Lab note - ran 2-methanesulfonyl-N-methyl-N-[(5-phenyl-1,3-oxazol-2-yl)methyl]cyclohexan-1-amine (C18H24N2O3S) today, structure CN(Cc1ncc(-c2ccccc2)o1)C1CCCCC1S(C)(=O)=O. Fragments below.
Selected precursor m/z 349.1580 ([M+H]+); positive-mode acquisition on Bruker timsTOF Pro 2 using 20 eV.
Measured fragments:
103.055[5],158.060[100] C10H8NO+,204.106[16] C9H18NO2S+,349.158[47] C18H25N2O3S+
Collision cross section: 182.8
